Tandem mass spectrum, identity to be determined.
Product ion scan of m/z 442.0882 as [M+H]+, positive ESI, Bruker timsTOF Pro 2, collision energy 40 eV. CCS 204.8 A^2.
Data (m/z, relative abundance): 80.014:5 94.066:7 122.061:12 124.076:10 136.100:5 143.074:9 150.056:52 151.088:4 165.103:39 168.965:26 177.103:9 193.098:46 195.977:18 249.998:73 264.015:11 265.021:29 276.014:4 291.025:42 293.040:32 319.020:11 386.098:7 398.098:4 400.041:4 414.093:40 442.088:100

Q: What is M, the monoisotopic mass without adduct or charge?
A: 441.0800
Q: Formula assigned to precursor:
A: C20H21BrN5O2+
Q: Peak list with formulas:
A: 249.998 C10H9BrN3+; 193.098 C10H13N2O2+; 150.056 C8H8NO2+
Q: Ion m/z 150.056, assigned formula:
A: C8H8NO2+
Q: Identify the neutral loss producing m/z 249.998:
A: C10H12N2O2
Q: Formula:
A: C20H20BrN5O2
Q: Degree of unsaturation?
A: 13
Q: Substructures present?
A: amide; benzene ring; aryl bromide
Q: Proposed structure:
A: O=C(c1onc2c1CCCC2)N1CCn2c(Cc3cccc(Br)c3)nnc2C1
